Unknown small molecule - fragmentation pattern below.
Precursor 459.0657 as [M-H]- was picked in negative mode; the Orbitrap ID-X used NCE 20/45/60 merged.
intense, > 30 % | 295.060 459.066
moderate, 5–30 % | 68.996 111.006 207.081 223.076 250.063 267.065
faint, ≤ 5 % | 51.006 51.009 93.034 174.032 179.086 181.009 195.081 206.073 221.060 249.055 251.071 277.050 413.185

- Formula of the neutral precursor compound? C21H14F6O5
- What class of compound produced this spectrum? Phenylpropanoids and polyketides > Coumarins and derivatives > Hydroxycoumarins
- Proposed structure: CC(OC(=O)c1ccc(Cc2c(O)c3ccccc3oc2=O)cc1)(C(F)(F)F)C(F)(F)F
- So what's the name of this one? Tecarfarin
